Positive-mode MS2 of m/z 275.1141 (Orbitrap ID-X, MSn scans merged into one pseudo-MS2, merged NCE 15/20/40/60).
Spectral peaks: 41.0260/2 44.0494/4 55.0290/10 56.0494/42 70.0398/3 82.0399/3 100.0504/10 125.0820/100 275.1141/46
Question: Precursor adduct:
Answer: [M+H]+
Question: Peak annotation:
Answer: 125.0820 C5H9N4+, 82.0399 C3H4N3+, 56.0494 C3H6N+, 44.0494 C2H6N+
Question: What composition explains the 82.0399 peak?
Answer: C3H4N3+
Question: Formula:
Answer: C13H14N4O3
Question: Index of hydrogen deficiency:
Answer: 9
Question: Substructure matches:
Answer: amide, phenol, methoxy, benzene ring
Question: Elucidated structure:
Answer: COc1ccc(O)c(C(=O)N2CCn3cnnc3C2)c1
